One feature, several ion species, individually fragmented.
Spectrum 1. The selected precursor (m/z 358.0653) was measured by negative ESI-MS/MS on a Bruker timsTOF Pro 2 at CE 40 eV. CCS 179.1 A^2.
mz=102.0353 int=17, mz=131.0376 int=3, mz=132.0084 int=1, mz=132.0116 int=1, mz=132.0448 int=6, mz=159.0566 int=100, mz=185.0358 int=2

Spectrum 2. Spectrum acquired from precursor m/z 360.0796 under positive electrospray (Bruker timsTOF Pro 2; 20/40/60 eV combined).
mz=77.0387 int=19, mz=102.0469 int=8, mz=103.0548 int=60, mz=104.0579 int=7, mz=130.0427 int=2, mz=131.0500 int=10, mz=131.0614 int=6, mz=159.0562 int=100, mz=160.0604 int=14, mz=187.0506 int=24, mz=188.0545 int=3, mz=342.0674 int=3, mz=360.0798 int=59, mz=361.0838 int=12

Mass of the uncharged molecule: 359.0726 from 358.0653 as [M-H]-, 359.0723 from 360.0796 as [M+H]+.
Molecular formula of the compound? C17H11F2N3O4
Which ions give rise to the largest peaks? from the [M-H]- precursor, 159.0566 C9H7N2O-, 132.0448 C8H6NO-, 131.0376 C8H5NO-, 102.0353 C7H4N-
Connectivity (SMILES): O=C(Cc1n[nH]c(=O)c2ccccc12)Nc1ccc2c(c1)OC(F)(F)O2
State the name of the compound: N-(2,2-difluoro-1,3-dioxaindan-5-yl)-2-(4-oxo-3,4-dihydrophthalazin-1-yl)acetamide
